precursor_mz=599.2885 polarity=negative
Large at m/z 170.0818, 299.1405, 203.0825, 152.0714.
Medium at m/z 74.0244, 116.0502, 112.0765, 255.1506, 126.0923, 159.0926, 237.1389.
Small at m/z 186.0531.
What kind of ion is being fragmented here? [2M-H]-
Best-fit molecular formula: C17H20N2O3
Can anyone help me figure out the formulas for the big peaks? 299.1405 C17H19N2O3-, 203.0825 C11H11N2O2-, 170.0818 C8H12NO3-, 152.0714 C8H10NO2-, 74.0244 C2H4NO2-
Motif-indicating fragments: 74.0244 = glycinate
Molecular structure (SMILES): C1(C(C)C(=O)NC(Cc2c[nH]c3ccccc23)C(=O)O)CC1
Instrument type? Bruker timsTOF Pro 2
Energy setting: 60 eV
CCS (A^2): 237.2
